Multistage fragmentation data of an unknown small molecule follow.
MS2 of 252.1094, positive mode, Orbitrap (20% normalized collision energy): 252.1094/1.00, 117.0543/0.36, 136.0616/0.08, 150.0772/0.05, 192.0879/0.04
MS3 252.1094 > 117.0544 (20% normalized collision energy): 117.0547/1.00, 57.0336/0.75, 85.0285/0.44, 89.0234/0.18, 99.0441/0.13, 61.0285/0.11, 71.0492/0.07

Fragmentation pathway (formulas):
C10H14N5O3+ -(C5H5N5)-> C5H9O3+
Question: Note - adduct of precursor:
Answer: [M+H]+
Question: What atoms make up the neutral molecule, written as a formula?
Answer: C10H13N5O3
Question: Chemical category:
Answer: Organoheterocyclic compounds > Imidazopyrimidines > Purines and purine derivatives
Question: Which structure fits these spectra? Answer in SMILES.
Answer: COC(=O)C(O)CCn1cnc2c(N)ncnc21
